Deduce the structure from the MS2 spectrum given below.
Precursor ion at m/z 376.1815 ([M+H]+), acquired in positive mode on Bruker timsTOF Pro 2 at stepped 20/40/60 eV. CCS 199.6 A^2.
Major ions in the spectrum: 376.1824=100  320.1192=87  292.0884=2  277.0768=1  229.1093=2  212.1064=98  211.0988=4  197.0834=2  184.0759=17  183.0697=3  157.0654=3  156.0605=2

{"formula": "C18H25N5O2S", "smiles": "CCn1c(-c2cnn(C(C)(C)C)c2)nc2cc(S(=O)(=O)N(C)C)ccc21"}
